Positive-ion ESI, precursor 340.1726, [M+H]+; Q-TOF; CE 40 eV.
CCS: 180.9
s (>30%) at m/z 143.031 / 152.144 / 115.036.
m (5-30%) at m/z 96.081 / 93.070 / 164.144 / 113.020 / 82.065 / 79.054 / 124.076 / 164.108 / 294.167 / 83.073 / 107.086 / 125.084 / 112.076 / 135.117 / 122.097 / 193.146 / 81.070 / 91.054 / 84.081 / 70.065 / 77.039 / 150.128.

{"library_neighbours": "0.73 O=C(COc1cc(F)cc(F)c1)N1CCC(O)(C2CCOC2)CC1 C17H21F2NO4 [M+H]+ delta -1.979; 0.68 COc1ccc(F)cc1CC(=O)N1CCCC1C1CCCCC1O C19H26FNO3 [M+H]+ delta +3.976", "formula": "C18H23F2NO3", "fragments": "152.144 C10H18N+; 143.031 C7H5F2O+; 115.036 C6H5F2+; 113.020 C6H3F2+; 96.081 C6H10N+; 93.070 C7H9+; 82.065 C5H8N+; 79.054 C6H7+", "smiles": "C1(C2CN(C(=O)COc3cc(F)cc(F)c3)CCC2O)CCCC1", "name": "rac-1-[(3R,4R)-3-cyclopentyl-4-hydroxypiperidin-1-yl]-2-(3,5-difluorophenoxy)ethan-1-one"}
